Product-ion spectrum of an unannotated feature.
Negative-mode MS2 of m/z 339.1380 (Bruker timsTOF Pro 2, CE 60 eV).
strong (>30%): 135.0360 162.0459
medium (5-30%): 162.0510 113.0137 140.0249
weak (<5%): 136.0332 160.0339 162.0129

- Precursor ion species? [M-H]-
- Precursor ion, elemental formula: C17H16FN6O-
- Formula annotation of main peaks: 162.0459 C8H5FN3-, 140.0249 C8H2N3-
- Peak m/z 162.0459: C8H5FN3-
- Loss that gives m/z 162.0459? C9H11N3O
- Give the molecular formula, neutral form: C17H17FN6O
- Proper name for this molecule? (4R,5R)-4-[(6-fluoroquinazolin-4-yl)amino]-1-methyl-5-(1-methyl-1H-pyrazol-5-yl)pyrrolidin-2-one
- Top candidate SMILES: CN1C(=O)CC(Nc2ncnc3ccc(F)cc23)C1c1ccnn1C
